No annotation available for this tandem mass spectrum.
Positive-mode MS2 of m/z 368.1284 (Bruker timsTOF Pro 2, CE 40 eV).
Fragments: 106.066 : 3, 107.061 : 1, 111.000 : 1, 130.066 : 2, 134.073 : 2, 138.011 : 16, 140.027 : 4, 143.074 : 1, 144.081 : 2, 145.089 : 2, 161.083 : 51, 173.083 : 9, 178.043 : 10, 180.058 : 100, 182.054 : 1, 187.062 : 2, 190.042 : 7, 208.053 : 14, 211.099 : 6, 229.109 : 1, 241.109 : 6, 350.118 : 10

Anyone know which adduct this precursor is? [M+H]+
Monoisotopic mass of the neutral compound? 367.1200
Molecular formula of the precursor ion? C19H19ClN5O+
Which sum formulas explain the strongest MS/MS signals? 350.118 C19H17ClN5+; 208.053 C11H11ClNO+; 180.058 C10H11ClN+; 161.083 C8H9N4+; 138.011 C7H5ClN+
Which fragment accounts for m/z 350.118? C19H17ClN5+
What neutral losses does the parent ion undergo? H2O (water) to 350.118
Identify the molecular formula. C19H18ClN5O
Anyone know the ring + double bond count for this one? 13
Key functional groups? amide, aniline nitrogen, benzene ring, pyridine, pyrrolidine, pyrazole, aryl chloride
Proposed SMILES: O=C(Nc1c[nH]nc1-c1ccccn1)C1CCN(c2ccccc2Cl)C1
